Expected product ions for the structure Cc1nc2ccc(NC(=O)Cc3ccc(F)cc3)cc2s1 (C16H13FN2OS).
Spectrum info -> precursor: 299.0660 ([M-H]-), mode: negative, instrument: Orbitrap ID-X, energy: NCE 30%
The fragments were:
Strong (>30%)	109.0459 [C7H6F-], 299.0668 [C16H12FN2OS-]
Medium (5-30%)	135.0252 [C8H4FO-], 163.0337 [C8H7N2S-], 189.0130 [C9H5N2OS-]
Weak (<5%)	153.0358
